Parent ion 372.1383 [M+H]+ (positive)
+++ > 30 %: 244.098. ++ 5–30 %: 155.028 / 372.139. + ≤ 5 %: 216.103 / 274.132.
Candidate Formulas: C19H21N3O3S (+1.8 ppm), C11H17F4N7O3 (-5.1 ppm), C15H27ClFNO4S (-6.2 ppm); 96 CHNOPSFCl formulas within 10 ppm
Formula: C19H21N3O3S
Fragments: 244.098 C14H14NO3+, 216.103 C13H14NO2+, 155.028 C6H7N2OS+
Smiles: CCOc1cc2c(c3[nH]c(C(=O)N(C)Cc4cscn4)cc13)OC(C)C2
Instrument: Bruker timsTOF Pro 2
Collision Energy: 20 eV
Ccs: 193.8
